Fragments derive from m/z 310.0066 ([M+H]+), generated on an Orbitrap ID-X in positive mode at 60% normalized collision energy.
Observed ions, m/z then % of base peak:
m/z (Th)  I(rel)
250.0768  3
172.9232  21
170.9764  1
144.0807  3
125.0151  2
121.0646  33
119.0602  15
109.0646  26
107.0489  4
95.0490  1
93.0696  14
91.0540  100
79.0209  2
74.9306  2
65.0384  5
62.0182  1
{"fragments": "172.9232 C5H2BrO2+; 121.0646 C8H9O+; 109.0646 C7H9O+; 107.0489 C7H7O+; 93.0696 C7H9+; 91.0540 C7H7+; 65.0384 C5H5+", "diagnostic_ions": "91.0540 = benzyl/tropylium", "formula": "C13H12BrNO3", "smiles": "COc1ccccc1CNC(=O)c1ccc(Br)o1", "name": "5-bromo-N-(2-methoxybenzyl)-2-furamide"}
